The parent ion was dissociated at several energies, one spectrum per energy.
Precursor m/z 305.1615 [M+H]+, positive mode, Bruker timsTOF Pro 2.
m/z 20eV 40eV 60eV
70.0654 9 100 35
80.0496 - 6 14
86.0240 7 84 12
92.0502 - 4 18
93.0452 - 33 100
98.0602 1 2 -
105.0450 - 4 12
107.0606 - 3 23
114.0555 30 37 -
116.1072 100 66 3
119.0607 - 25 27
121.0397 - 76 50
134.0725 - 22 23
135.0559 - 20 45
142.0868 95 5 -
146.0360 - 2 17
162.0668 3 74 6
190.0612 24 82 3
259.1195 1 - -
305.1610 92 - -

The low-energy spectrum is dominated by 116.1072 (C6H14NO+), the high-energy spectrum by 93.0452 (C5H5N2+).
1. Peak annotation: 190.0612 C9H8N3O2+, 162.0668 C8H8N3O+, 146.0360 C7H4N3O+, 142.0868 C7H12NO2+, 135.0559 C7H7N2O+, 134.0725 C7H8N3+, 121.0397 C6H5N2O+, 119.0607 C7H7N2+
2. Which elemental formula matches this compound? C15H20N4O3
3. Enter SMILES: CCOC1CCN(C(=O)Nc2cn(C)nc2-c2ccco2)C1
